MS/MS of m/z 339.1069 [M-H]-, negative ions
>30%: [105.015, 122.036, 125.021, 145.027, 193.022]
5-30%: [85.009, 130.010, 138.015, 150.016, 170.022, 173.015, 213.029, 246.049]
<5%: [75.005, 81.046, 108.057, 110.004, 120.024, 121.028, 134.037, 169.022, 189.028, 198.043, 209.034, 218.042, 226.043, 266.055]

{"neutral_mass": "340.1147", "candidate_formulas": "C15H15F3N4O2 (-1.6 ppm), C18H14F2N4O (+1.8 ppm), C14H19F3O6 (+2.4 ppm), C8H15F3N10S (-3.6 ppm); 78 CHNOPSFCl formulas within 10 ppm", "formula": "C15H15F3N4O2", "precursor_ion": "C15H14F3N4O2-", "smiles": "CNC(=O)Cn1nc(NC(=O)c2ccc(C(F)F)c(F)c2)cc1C", "instrument": "Bruker timsTOF Pro 2", "collision_energy": "60 eV", "ccs": "180.3"}
